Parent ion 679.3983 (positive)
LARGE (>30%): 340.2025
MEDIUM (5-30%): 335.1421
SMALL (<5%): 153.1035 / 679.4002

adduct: [2M+H]+
formula: C20H25N3O2
groups: lactam, secondary amine, benzene ring
smiles: CC(NCc1noc2c1CCCC2)c1cccc(N2CCCC2=O)c1
name: 1-[3-(1-{[(4,5,6,7-tetrahydro-1,2-benzoxazol-3-yl)methyl]amino}ethyl)phenyl]pyrrolidin-2-one
instrument: Bruker timsTOF Pro 2
collision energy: 20 eV
ccs: 254.7
